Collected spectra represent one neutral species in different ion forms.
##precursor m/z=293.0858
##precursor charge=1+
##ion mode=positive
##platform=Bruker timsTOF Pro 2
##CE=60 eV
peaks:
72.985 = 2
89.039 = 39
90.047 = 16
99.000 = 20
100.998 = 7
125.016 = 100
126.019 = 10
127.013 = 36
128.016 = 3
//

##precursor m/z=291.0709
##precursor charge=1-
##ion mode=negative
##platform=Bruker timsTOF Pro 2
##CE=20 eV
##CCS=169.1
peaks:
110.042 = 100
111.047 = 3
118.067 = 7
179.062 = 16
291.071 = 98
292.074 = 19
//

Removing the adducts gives 292.0785 from 293.0858 as [M+H]+; 292.0782 from 291.0709 as [M-H]-.
What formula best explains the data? C15H14ClFN2O
Identify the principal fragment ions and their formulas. from the [M+H]+ precursor, 90.047 C7H6+; 89.039 C7H5+
Suggested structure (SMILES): O=C(CNCc1ccccc1Cl)Nc1cccc(F)c1
